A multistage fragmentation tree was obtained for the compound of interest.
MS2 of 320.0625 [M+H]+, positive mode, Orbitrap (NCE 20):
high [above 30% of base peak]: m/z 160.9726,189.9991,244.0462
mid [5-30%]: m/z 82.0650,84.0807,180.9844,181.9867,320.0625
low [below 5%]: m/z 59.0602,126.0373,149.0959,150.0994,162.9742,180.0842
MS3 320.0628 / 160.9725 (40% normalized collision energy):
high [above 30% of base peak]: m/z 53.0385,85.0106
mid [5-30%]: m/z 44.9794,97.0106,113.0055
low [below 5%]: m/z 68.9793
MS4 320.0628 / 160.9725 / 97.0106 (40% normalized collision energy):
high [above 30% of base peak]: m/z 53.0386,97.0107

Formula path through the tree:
C12H18NO5S2+, minus C7H13NO3 gives C5H5O2S2+, minus O2S gives C5H5S+
formula	C12H17NO5S2
smiles	Cc1ccsc1S(=O)(=O)N1CCC(OCC(=O)O)CC1
